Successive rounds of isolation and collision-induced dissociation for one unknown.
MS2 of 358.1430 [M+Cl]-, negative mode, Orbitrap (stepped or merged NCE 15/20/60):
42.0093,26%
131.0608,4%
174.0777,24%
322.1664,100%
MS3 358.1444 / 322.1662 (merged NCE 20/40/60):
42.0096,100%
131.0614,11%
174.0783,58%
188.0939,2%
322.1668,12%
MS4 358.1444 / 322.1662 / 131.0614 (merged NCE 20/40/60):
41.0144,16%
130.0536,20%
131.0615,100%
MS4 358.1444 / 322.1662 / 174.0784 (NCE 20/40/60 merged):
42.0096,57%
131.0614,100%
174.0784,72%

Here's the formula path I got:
C18H21ClN5O-, minus ClH gives C18H20N5O-, minus C10H12O gives C8H8N5-
Best-fit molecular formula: C18H21N5O. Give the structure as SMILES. Cc1ccc(-n2nnnc2NCC(O)c2cc(C)cc(C)c2)cc1.
